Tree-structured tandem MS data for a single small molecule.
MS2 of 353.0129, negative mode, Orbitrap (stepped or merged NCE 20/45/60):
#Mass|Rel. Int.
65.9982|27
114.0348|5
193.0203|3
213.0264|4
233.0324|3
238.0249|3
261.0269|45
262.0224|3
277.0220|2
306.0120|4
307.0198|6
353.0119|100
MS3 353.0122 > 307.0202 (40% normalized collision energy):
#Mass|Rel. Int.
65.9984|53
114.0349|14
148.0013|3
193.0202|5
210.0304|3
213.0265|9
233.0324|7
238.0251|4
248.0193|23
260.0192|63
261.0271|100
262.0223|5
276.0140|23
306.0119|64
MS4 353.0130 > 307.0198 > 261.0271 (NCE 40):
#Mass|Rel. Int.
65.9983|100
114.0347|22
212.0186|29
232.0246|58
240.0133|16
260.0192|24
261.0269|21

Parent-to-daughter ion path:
C13H4F3N4O5- -(NO2)-> C13H4F3N3O3- -(NO2)-> C13H4F3N2O-
Question: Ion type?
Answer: [M-H]-
Question: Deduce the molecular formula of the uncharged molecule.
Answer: C13H5F3N4O5
Question: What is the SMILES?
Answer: N#Cc1c(C(F)(F)F)c([N+](=O)[O-])c(-c2cccc([N+](=O)[O-])c2)[nH]c1=O
Question: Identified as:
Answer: SynuClean-D
